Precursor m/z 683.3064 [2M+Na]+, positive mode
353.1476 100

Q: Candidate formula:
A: C18H22N2O4
Q: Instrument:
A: Bruker timsTOF Pro 2
Q: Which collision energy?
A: 40 eV
Q: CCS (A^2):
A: 246.5
